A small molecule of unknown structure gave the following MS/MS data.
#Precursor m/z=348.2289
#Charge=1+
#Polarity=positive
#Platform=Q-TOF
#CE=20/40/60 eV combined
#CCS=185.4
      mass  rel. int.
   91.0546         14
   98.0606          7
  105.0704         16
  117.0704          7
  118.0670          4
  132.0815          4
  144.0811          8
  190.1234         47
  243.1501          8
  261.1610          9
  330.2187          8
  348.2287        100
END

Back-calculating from [M+H]+, 348.2289 - 1.0073 yields a neutral mass of 347.2216 Da.
Filtering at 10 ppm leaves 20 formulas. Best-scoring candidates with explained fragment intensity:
C19H29N3O3 +2.1 ppm, 97%
C13H30N7O2P +5.1 ppm, 46%
C12H26FN9O2 +6.5 ppm, 49%
C24H29NO -9.5 ppm, 79%
C15H25N9O +9.8 ppm, 85%
Fragment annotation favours C19H29N3O3, with a +2.1 ppm error and RDBE of 7.
Main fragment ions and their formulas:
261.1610 C15H21N2O2+, loss of morpholine (C4H9NO)
190.1234 C12H16NO+, loss of C7H14N2O2
144.0811 C10H10N+, loss of C9H20N2O3
105.0704 C8H9+, loss of C11H21N3O3
91.0546 C7H7+, loss of C12H23N3O3; benzyl/tropylium
Fragmentation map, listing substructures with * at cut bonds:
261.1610 *Cc1ccc(CN2CCCC(O)(CC(N)=O)C2)cc1
190.1234 *Cc1ccc(CN2CCOCC2)cc1
105.0704 *Cc1ccc(C*)cc1
ID: C1CCC(O)(CC(N)=O)CN1Cc1ccc(CN2CCOCC2)cc1  FORMULA: C19H29N3O3
